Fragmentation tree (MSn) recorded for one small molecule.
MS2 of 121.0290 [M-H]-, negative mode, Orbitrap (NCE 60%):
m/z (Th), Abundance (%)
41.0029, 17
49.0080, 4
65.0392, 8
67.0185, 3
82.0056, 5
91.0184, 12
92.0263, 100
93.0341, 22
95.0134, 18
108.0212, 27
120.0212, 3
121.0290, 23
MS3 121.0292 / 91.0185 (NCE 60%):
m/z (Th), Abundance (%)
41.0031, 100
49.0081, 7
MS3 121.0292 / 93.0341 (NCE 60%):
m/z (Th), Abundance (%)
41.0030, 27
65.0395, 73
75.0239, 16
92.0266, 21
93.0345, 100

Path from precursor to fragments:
C7H5O2-, minus CH2O gives C6H3O-
C7H5O2-, minus CO gives C6H5O-
Question: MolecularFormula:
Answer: C7H6O2
Question: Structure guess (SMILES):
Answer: O=Cc1ccc(O)cc1
Question: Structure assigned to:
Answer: 4-hydroxybenzaldehyde
Question: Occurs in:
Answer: Gastrodia elata, Vanilla planifolia, among others
